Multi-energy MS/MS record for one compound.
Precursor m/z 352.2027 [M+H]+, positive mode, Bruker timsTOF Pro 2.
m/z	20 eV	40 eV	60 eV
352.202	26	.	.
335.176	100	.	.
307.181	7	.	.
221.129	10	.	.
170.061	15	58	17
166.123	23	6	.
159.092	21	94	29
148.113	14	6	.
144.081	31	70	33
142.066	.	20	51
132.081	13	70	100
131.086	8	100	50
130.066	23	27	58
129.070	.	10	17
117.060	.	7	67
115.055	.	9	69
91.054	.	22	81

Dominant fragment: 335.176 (C21H23N2O2+) at low energy, 132.081 (C9H10N+) at high energy.
FORMULA: C21H25N3O2
SMILES: c1ccc(C(CCO)CNC(=O)C(N)Cc2c[nH]c3ccccc23)cc1
NAME: (2R)-2-amino-N-(4-hydroxy-2-phenylbutyl)-3-(1H-indol-3-yl)propanamide
